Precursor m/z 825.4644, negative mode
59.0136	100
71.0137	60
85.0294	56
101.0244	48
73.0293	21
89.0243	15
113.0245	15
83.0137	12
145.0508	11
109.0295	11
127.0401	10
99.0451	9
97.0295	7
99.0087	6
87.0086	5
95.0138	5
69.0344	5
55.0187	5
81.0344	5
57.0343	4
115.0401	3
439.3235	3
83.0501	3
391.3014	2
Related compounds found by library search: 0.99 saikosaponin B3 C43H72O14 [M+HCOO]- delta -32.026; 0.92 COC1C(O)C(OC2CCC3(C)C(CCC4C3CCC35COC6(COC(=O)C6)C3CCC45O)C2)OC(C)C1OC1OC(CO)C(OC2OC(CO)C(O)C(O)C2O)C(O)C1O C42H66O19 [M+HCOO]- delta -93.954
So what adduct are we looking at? [M+HCOO]-
What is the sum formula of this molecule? C42H68O13
What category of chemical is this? Lipids and lipid-like molecules > Prenol lipids
What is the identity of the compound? saikosaponin B
Putative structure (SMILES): CC1OC(OC2CCC3(C)C(CCC4(C)C3C=CC3=C5CC(C)(C)CCC5(CO)C(O)CC34C)C2(C)CO)C(O)C(OC2OC(CO)C(O)C(O)C2O)C1O
Genus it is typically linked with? Bupleurum
MS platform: Orbitrap ID-X
Which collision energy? NCE 60
